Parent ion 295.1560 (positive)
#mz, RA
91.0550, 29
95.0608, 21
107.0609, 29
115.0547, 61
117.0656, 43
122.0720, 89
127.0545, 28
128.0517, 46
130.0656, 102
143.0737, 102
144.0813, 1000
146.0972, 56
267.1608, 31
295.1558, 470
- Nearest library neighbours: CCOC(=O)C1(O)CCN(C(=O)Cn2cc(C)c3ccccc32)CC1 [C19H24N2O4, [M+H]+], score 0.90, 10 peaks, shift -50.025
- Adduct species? [M+H]+
- Formula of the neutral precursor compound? C17H18N4O
- Precursor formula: C17H19N4O+
- Identify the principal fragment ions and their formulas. 267.1608 C16H19N4+, 146.0972 C10H12N+, 144.0813 C10H10N+, 143.0737 C10H9N+, 130.0656 C9H8N+, 128.0517 C9H6N+, 122.0720 C6H8N3+, 115.0547 C9H7+
- What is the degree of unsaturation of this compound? 11
- Structural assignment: Cc1cc2ccccc2n1CC(=O)N1CCc2[nH]ncc2C1
- Which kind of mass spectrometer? Bruker timsTOF Pro 2
- CE: 20/40/60 eV combined
- CCS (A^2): 170.0
